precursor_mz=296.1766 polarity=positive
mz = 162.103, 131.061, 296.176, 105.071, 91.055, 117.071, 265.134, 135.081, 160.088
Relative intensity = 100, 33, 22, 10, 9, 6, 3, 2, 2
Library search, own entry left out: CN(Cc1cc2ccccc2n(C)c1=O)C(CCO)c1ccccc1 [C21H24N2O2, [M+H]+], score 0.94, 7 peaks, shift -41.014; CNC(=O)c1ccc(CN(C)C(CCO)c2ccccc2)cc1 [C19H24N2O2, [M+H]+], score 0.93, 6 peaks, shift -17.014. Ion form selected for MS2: [M+H]+. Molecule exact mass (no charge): 295.1685. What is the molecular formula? C18H21N3O. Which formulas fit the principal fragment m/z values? 162.103 C9H12N3+; 131.061 C8H7N2+; 117.071 C9H9+; 105.071 C8H9+; 91.055 C7H7+. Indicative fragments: 91.055 = benzyl/tropylium. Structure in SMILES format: CN(Cc1cn2ccccc2n1)C(CCO)c1ccccc1. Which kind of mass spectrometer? Bruker timsTOF Pro 2. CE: 20 eV. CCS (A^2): 169.8.
